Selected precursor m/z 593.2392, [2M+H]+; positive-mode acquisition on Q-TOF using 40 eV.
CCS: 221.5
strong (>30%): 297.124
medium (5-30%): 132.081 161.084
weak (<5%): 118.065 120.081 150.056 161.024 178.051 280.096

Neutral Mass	296.1161
Precursor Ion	C34H33N4O6+
Formula	C17H16N2O3
Rdbe	11
Smiles	NC(=O)c1ccc(OCC(=O)N2CCc3ccccc32)cc1
